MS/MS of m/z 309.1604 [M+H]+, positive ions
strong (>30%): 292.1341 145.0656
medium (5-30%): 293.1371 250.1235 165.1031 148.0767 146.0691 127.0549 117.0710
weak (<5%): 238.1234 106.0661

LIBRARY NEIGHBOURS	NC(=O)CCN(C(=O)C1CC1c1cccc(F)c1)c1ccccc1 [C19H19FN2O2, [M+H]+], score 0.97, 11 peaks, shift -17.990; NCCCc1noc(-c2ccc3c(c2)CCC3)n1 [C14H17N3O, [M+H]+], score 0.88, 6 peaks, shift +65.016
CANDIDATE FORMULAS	C19H20N2O2 (+2.1 ppm), C16H24ClF3 (+4.1 ppm), C11H24N4O4S (+4.2 ppm), C12H17FN8O (+7.1 ppm); 26 CHNOPSFCl formulas within 10 ppm
FORMULA	C19H20N2O2
PRECURSOR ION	C19H21N2O2+
FRAGMENTS	292.1341 C19H18NO2+, 250.1235 C17H16NO+, 145.0656 C10H9O+
SMILES	C(CN(C(=O)C1CC1c1ccccc1)c1ccccc1)C(N)=O
NAME	3-[N-phenyl-1-(2-phenylcyclopropyl)formamido]propanamide
INSTRUMENT	Bruker timsTOF Pro 2
COLLISION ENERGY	20 eV
CCS	173.8
